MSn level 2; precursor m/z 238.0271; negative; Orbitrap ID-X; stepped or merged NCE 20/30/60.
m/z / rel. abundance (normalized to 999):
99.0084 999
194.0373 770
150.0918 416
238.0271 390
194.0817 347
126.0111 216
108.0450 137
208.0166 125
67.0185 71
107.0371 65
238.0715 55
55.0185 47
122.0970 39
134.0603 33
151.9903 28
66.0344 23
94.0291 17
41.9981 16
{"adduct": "[M-H]-", "candidate_formulas": "C10H10NO4P (-1.5 ppm), C11H10ClNO3 (-2.3 ppm), C5H10F4NO3P (+3.9 ppm); 10 CHNOPSFCl formulas within 5 ppm", "formula": "C11H10ClNO3", "smiles": "O=C(O)C1CC(=O)N(c2cccc(Cl)c2)C1", "name": "1-(3-chlorophenyl)-5-oxopyrrolidine-3-carboxylic acid"}
